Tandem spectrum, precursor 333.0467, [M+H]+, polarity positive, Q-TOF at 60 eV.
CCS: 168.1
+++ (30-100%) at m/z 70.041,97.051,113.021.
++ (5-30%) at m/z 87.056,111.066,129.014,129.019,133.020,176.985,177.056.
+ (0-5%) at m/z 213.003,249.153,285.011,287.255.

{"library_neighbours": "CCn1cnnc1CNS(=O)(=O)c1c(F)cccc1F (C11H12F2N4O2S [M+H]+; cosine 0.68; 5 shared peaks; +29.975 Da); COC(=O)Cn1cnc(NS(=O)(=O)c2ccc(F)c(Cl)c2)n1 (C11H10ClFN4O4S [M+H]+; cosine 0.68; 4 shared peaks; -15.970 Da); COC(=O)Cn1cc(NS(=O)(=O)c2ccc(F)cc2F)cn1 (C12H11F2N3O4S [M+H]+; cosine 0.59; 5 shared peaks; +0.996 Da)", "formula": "C11H10F2N4O4S", "fragments": "113.021 C6H3F2+, 111.066 C4H7N4+, 97.051 C3H5N4+, 70.041 C2H4N3+", "rdbe": "8", "smiles": "C(=O)(Cn1cnc(NS(=O)(=O)c2ccc(F)cc2F)n1)OC"}
